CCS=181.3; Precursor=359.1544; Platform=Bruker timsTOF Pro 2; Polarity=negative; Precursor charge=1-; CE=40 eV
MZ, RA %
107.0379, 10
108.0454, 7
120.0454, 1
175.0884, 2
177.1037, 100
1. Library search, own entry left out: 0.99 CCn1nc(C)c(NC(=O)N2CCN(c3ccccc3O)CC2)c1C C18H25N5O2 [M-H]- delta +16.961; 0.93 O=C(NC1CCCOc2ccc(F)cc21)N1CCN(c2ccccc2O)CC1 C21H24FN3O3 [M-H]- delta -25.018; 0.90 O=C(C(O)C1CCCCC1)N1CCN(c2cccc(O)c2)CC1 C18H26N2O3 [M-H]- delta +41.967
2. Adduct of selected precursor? [M-H]-
3. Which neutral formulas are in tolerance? C18H24N4O2S (-0.9 ppm), C10H29ClN8S2 (-7.9 ppm), C11H18F2N10O2 (+9.6 ppm); 75 CHNOPSFCl formulas within 10 ppm
4. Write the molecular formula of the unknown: C18H24N4O2S
5. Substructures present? phenol, aniline nitrogen, urea, benzene ring, piperazine, thiazole
6. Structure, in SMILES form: CCc1cnc(CCNC(=O)N2CCN(c3ccccc3O)CC2)s1
